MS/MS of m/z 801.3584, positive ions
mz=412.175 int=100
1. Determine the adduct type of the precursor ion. [2M+Na]+
2. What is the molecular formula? C22H23N5O2
3. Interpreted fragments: 412.175 C22H23N5NaO2+
4. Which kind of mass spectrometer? Bruker timsTOF Pro 2
5. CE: 40 eV
6. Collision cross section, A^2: 277.9
